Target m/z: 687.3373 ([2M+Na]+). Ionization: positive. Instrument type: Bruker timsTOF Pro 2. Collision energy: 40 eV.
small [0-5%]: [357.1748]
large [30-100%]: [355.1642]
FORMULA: C18H24N2O4
